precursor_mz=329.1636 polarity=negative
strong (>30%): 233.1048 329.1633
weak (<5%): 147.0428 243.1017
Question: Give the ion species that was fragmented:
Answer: [M-H]-
Question: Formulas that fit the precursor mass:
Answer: C11H24F2N4O5 (-1.8 ppm), C12H28FN2O5P (-3.4 ppm), C17H22N4O3 (+5.1 ppm), C12H23ClN8O (+7.7 ppm), C14H28F2O4S (+9.8 ppm); 38 CHNOPSFCl formulas within 10 ppm
Question: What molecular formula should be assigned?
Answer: C17H22N4O3
Question: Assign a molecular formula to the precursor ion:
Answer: C17H21N4O3-
Question: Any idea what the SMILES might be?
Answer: CC(c1nc(-c2cc(CN3CCOCC3)c[nH]c2=O)no1)C1CC1
Question: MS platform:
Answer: Bruker timsTOF Pro 2
Question: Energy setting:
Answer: 20 eV
Question: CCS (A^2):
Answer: 186.0
